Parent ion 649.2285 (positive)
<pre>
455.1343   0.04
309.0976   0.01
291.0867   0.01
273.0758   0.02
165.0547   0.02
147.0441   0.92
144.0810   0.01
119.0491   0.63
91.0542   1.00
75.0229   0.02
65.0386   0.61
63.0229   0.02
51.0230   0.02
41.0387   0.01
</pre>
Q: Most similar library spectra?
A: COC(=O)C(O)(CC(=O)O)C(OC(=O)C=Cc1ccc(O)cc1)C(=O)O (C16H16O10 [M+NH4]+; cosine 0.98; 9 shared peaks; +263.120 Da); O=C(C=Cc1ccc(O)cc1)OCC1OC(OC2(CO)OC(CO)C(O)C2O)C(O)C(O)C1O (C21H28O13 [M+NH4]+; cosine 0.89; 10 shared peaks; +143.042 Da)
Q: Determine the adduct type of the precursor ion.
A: [M+H]+
Q: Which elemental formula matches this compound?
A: C35H36O12
Q: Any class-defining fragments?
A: 147.0441 = coumaroyl acylium, 91.0542 = benzyl/tropylium
Q: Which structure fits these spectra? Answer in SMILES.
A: CC1CC(OC2OC(COC(=O)C=Cc3ccc(O)cc3)C(OC(=O)C=Cc3ccc(O)cc3)C(O)C2O)Cc2cc(O)cc(O)c21
Q: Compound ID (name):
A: feroxin B
Q: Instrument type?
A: Orbitrap ID-X, MSn scans merged into one pseudo-MS2
Q: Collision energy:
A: NCE 15/20/40/60 merged
